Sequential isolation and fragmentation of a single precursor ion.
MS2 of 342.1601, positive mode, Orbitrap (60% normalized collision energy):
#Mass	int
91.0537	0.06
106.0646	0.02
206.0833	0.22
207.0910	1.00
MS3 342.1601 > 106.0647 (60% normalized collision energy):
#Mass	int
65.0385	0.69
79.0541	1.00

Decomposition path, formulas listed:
C22H20N3O+ -(C15H12N2O)-> C7H8N+
Adduct: [M+H]+
Formula: C22H19N3O
Smiles: O=C(Cc1ccccc1)NC(c1ccccc1)c1nc2ccccc2[nH]1
